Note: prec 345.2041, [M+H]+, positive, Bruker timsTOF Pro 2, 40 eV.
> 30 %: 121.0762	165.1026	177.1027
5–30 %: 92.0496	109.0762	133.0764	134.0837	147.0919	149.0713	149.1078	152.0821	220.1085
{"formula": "C17H24N6O2", "smiles": "Cn1cc(CCNC(=O)NCc2cccnc2N2CCOCC2)cn1"}
